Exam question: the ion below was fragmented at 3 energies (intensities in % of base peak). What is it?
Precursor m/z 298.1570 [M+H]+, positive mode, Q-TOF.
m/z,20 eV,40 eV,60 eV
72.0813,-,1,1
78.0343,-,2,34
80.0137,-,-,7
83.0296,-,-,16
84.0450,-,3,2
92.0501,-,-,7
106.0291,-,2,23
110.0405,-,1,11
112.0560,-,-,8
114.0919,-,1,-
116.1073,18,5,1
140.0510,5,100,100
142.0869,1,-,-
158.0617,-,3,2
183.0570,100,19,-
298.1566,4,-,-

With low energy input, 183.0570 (C8H8FN2O2+) is the prominent product ion; with high energy input, 140.0510 (C7H7FNO+) is.
fragments	183.0570 C8H8FN2O2+; 140.0510 C7H7FNO+; 116.1073 C6H14NO+; 110.0405 C6H5FN+; 106.0291 C6H4NO+; 78.0343 C5H4N+
formula	C14H20FN3O3
smiles	COc1ccnc(CNC(=O)N2CCCOC(C)C2)c1F
